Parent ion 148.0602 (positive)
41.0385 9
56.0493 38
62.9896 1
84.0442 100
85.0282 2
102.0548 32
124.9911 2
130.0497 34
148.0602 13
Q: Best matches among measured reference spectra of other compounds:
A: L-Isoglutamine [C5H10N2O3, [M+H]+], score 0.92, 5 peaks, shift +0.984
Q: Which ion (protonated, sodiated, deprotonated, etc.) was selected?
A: [M+H]+
Q: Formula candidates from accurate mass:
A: C5H9NO4 (-1.6 ppm)
Q: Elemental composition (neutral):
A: C5H9NO4
Q: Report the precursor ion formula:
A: C5H10NO4+
Q: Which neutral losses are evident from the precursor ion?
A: H2O (water) to 130.0497; CH2O2 (formic acid (or H2O + CO)) to 102.0548
Q: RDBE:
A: 2
Q: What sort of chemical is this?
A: Organic acids and derivatives > Carboxylic acids and derivatives > Amino acids, peptides, and analogues
Q: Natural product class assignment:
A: Amino acids and Peptides; Small peptides; Aminoacids
Q: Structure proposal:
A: NC(CCC(=O)O)C(=O)O
Q: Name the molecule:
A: D-glutamic acid
Q: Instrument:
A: Orbitrap ID-X, MSn scans merged into one pseudo-MS2
Q: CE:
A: merged NCE 15/20/40/60
